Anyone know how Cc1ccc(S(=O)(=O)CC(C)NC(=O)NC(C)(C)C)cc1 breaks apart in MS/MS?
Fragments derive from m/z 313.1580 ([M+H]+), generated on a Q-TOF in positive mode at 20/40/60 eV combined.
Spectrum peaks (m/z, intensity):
**Strong [> 30 %]** 91.0548 [C7H7+]; 155.0159 [C7H7O2S+]; 214.0900 [C10H16NO2S+]
**Medium [5–30 %]** 139.0223 [C7H7OS+]
**Weak [≤ 5 %]** 65.0375; 92.0629 [C7H8+]; 105.0701; 216.0840
